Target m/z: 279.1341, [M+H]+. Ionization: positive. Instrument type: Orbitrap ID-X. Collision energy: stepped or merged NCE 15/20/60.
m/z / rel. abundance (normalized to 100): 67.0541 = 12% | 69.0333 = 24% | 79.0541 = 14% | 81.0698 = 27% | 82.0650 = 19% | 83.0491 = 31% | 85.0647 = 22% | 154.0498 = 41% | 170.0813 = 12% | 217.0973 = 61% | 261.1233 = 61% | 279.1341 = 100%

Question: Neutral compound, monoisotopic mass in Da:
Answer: 278.1267
Question: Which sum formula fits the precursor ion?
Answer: C14H19N2O4+
Question: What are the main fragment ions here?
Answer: 261.1233 C14H17N2O3+; 217.0973 C12H13N2O2+; 154.0498 C7H8NO3+; 83.0491 C5H7O+; 81.0698 C6H9+
Question: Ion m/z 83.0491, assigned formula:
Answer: C5H7O+
Question: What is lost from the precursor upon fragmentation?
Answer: H2O (water) to 261.1233
Question: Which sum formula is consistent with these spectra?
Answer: C14H18N2O4
Question: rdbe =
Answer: 7
Question: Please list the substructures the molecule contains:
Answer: carboxylic acid, amide, piperidine
Question: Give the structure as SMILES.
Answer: O=C(O)CC1CCN(C(=O)c2cc(C3CC3)on2)CC1
